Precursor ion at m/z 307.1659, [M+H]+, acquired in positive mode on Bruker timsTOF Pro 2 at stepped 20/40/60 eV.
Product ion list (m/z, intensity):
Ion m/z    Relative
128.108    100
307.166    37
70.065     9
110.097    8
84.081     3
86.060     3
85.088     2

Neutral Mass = 306.1580
Precursor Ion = C16H23N2O4+
Fragments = 128.108 C7H14NO+, 110.097 C7H12N+, 84.081 C5H10N+, 70.065 C4H8N+
Formula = C16H22N2O4
Rdbe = 7
Groups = amide; tertiary amine; benzene ring; morpholine
Smiles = C1(C)CN(CC(=O)Nc2ccc3c(c2)OCCO3)CC(C)O1
